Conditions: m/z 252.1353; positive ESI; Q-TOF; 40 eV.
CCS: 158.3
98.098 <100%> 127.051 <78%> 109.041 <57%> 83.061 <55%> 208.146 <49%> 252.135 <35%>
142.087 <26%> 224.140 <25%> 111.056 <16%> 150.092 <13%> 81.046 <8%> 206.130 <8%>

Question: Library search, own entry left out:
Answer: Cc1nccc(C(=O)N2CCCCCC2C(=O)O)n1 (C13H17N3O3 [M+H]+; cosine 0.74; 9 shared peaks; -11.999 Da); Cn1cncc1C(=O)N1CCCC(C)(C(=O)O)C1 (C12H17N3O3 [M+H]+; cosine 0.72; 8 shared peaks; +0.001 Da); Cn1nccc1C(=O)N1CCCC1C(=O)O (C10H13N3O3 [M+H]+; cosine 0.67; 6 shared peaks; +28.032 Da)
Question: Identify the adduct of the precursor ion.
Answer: [M+H]+
Question: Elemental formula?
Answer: C12H17N3O3
Question: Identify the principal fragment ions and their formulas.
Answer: 224.140 C11H18N3O2+, 208.146 C11H18N3O+, 142.087 C7H12NO2+, 111.056 C5H7N2O+, 109.041 C5H5N2O+, 98.098 C6H12N+, 83.061 C4H7N2+, 81.046 C4H5N2+
Question: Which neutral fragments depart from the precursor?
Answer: CO (carbon monoxide) to 224.140; CO2 (carbon dioxide) to 208.146
Question: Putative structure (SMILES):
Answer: CC1CCCN(C(=O)c2cncn2C)C1C(=O)O
